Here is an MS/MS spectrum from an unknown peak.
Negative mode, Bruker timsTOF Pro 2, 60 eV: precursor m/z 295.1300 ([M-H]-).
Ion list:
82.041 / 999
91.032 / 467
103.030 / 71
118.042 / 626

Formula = C15H16N6O
Smiles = CC(=O)Nc1ccn(C2CCN(c3cccc(C#N)n3)C2)n1
Name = N-{1-[1-(6-cyanopyridin-2-yl)pyrrolidin-3-yl]-1H-pyrazol-3-yl}acetamide
